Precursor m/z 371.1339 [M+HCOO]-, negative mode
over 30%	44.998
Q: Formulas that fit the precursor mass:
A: C7H19ClF4N8 (-0.1 ppm), C15H17F3N4O (+0.8 ppm), C12H27ClN4S2 (-2.7 ppm), C11H24FN4O2PS (+4.7 ppm); 26 CHNOPSFCl formulas within 5 ppm
Q: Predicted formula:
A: C15H17F3N4O
Q: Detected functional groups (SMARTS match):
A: amide; benzene ring; trifluoromethyl
Q: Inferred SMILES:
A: CCC(=O)NCc1cn(C(C)c2ccc(C(F)(F)F)cc2)nn1
Q: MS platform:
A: Orbitrap ID-X
Q: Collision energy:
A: NCE 60%
